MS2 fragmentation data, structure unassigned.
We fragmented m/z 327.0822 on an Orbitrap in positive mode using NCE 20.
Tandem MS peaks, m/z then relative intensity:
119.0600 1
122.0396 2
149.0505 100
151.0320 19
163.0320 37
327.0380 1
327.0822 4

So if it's [M+H]+, the molecule itself is 327.0822 - 1.0073 = 326.0749 Da.
Mass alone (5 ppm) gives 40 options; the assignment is C15H11FN6S, error -0.2 ppm, RDBE 13.
Here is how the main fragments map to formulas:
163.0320 C8H7N2S+, loss of C7H5FN4
151.0320 C7H7N2S+, loss of C8H5FN4
Pieces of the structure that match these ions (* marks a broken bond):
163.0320 *CSc1nc2ccccc2[nH]1
151.0320 *Sc1nc2ccccc2[nH]1
The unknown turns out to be 1H-benzimidazol-2-yl [1-(4-fluorophenyl)-1H-tetraazol-5-yl]methyl sulfide; its formula is C15H11FN6S and its SMILES is Fc1ccc(-n2nnnc2CSc2nc3ccccc3[nH]2)cc1.
